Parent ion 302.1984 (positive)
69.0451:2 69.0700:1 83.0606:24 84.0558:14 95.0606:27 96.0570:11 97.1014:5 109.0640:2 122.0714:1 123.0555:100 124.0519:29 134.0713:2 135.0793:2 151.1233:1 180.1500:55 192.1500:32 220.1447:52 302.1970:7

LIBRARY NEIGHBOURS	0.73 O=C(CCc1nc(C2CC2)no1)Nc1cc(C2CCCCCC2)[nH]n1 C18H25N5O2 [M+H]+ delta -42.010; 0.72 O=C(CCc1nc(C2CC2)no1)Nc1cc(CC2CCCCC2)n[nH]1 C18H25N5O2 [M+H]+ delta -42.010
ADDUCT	[M+H]+
CANDIDATE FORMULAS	C8H25ClFN9 (+1.9 ppm), C16H23N5O (+2.9 ppm), C15H28ClN3O (-3.2 ppm), C16H31NS2 (+4.4 ppm); 10 CHNOPSFCl formulas within 10 ppm
FORMULA	C16H23N5O
PRECURSOR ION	C16H24N5O+
FRAGMENTS	220.1447 C12H18N3O+; 180.1500 C10H18N3+; 123.0555 C6H7N2O+
GROUPS	amide, imidazole, pyrazole
SMILES	Cc1nccn1CC(=O)Nc1cc(C2CCCCCC2)[nH]n1
INSTRUMENT	Bruker timsTOF Pro 2
COLLISION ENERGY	40 eV
CCS	183.3
